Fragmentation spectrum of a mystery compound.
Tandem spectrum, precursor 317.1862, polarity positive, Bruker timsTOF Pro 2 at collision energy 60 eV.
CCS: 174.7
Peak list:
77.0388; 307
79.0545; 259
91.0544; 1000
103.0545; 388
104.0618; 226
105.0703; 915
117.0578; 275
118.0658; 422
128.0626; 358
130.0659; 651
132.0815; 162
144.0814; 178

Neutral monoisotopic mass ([M+H]+): 317.1862 - 1.0073 = 316.1789 Da
Taking C18H24N2O3 from the 25 candidates at 10 ppm (+0.7 ppm error, RDBE 8).
Fragments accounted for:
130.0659 C9H8N+, loss of C9H17NO3
128.0626 C10H8+, loss of C8H17N2O3
118.0658 C8H8N+, loss of C10H17NO3
117.0578 C8H7N+, loss of C10H18NO3
105.0703 C8H9+, loss of C10H16N2O3
103.0545 C8H7+, loss of C10H18N2O3
91.0544 C7H7+, loss of C11H18N2O3; benzyl/tropylium
79.0545 C6H7+, loss of C12H18N2O3
77.0388 C6H5+, loss of C12H20N2O3; phenyl
So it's O=C(NCC1CCC1)C(Cc1ccccc1)N1CCCOC1=O, which fits C18H24N2O3.
